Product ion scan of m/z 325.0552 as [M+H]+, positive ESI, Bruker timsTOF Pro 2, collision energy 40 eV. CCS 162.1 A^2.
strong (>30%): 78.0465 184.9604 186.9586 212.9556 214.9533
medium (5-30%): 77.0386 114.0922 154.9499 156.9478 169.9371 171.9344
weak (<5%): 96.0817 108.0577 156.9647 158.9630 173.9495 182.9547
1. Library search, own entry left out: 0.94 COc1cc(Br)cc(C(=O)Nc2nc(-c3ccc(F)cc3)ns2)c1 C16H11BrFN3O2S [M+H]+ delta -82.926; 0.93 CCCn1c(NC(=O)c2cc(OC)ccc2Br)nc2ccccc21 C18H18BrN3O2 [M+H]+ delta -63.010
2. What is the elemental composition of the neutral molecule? C14H17BrN2O2
3. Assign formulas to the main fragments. 212.9556 C8H6BrO2+; 184.9604 C7H6BrO+; 78.0465 C6H6+
4. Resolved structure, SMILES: COc1ccc(Br)c(C(=O)NCC(C)(C)CC#N)c1
